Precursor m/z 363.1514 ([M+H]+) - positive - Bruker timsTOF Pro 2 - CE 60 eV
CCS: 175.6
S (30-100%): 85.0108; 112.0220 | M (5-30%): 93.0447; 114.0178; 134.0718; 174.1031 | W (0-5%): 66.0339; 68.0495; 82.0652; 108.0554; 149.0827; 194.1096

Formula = C15H19FN8S
Groups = tertiary amine, pyrrolidine, thiazole
Smiles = Cc1ncsc1CN1CC(F)CC1CN(C)c1ccc2nnnn2n1
